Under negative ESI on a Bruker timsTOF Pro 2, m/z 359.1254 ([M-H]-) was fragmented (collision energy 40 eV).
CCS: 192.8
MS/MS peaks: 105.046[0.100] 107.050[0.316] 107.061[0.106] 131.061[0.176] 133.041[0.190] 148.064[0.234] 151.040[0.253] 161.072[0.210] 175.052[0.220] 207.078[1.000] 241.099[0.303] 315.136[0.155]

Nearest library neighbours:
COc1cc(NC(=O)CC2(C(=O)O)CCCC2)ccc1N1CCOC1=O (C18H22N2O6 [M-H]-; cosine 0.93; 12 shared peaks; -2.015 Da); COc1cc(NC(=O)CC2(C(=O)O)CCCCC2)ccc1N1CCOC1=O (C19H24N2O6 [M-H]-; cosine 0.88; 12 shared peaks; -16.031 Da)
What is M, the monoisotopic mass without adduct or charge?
360.1321
Empirical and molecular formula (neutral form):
C18H20N2O6
Which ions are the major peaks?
241.099 C14H13N2O2-; 207.078 C10H11N2O3-; 151.040 C8H7O3-; 148.064 C8H8N2O-; 107.050 C7H7O-
Best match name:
6-{[3-methoxy-4-(2-oxo-1,3-oxazolidin-3-yl)phenyl]carbamoyl}cyclohex-3-ene-1-carboxylic acid
In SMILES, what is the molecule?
COc1cc(NC(=O)C2CC=CCC2C(=O)O)ccc1N1CCOC1=O
